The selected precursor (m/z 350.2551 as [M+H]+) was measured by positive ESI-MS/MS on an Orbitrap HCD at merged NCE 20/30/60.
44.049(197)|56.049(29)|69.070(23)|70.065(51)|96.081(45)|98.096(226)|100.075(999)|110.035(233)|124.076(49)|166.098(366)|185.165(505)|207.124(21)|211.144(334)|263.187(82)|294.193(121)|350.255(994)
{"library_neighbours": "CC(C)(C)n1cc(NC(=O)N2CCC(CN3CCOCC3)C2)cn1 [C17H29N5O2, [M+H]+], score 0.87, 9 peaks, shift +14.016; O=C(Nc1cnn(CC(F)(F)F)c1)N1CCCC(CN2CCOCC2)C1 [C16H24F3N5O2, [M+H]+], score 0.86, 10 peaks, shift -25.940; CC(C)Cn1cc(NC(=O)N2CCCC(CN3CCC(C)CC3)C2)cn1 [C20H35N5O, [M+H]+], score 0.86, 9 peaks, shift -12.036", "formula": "C18H31N5O2", "fragments": "294.193 C14H24N5O2+; 211.144 C11H19N2O2+; 185.165 C10H21N2O+; 166.098 C8H12N3O+; 110.035 C4H4N3O+; 100.075 C5H10NO+; 98.096 C6H12N+; 44.049 C2H6N+", "neutral_losses": "C4H8 (butene) to 294.193", "diagnostic_ions": "100.075 = methylene-morpholinium", "smiles": "CC(C)(C)n1cc(NC(=O)N2CCCC(CN3CCOCC3)C2)cn1"}
